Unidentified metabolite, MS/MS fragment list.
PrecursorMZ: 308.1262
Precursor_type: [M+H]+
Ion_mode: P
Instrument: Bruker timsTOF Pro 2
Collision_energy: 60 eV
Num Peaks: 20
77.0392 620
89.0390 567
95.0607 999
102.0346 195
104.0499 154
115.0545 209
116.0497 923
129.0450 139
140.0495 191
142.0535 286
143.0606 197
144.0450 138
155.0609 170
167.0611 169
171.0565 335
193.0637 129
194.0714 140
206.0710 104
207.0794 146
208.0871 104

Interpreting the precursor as [M+H]+ gives M = 308.1262 - 1.0073, i.e. 307.1189 Da.
Neutral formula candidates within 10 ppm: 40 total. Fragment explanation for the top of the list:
C12H14FN7O2 -1.2 ppm, 98%
C15H13N7O +2.5 ppm, 100%
C13H18N5O2P -2.9 ppm, 94%
Result: C15H13N7O (+2.5 ppm, RDBE 13). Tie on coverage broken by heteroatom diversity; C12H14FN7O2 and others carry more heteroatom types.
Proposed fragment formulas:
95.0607 C5H7N2+, loss of C10H7N5O
77.0392 C6H5+, loss of C9H9N7O; phenyl
Product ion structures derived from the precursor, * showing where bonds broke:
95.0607 *Cc1nccn1C
77.0392 *c1ccccc1
The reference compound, Cn1ccnc1Cn1nnc2c(cnn2-c2ccccc2)c1=O, has the formula C15H13N7O.
